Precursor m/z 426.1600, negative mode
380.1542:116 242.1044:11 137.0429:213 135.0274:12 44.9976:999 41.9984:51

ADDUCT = [M+HCOO]-
NEUTRAL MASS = 381.1623
CANDIDATE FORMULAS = C10H27ClF2N7O2P (-0.6 ppm), C16H28FNO6S (-0.9 ppm), C12H24F5N5OS (-1.0 ppm), C20H23N5OS (-1.4 ppm), C14H22F3N5O4 (-1.6 ppm); 39 CHNOPSFCl formulas within 5 ppm
FORMULA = C20H23N5OS
PRECURSOR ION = C21H24N5O3S-
FRAGMENTS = 380.1542 C20H22N5OS-, 137.0429 C8H9S-, 41.9984 CNO-
RDBE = 12
NAME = N-(1-{[1,2,4]TRIAZOLO[4,3-A]PYRIDIN-3-YL}PIPERIDIN-4-YL)-4,5,6,7-TETRAHYDRO-1-BENZOTHIOPHENE-2-CARBOXAMIDE
SMILES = O=C(NC1CCN(c2nnc3ccccn23)CC1)c1cc2c(s1)CCCC2
INSTRUMENT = Orbitrap ID-X, MSn scans merged into one pseudo-MS2
COLLISION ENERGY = stepped or merged NCE 15/20/40/60
